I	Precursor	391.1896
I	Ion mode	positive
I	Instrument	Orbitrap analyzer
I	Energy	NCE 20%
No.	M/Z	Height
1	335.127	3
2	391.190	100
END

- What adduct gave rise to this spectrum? [M+H]+
- Formulas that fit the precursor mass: C13H26F4N6OS (-0.4 ppm), C25H26O4 (-2.0 ppm), C10H27FN8O5S (+3.6 ppm), C12H25F3N6O5 (-3.9 ppm), C18H32ClN2O3P (-4.1 ppm); 52 CHNOPSFCl formulas within 5 ppm
- Identify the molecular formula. C25H26O4
- Major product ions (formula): 335.127 C21H19O4+
- Origin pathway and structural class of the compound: Shikimates and Phenylpropanoids > Flavonoids
- Annotation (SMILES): c1c(O)c(CC=C(C)C)cc2c(=O)cc(-c3ccc(O)c(CC=C(C)C)c3)oc12
- Name: Licoflavone B
- Where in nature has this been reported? Glycyrrhiza inflata, Glycyrrhiza glabra
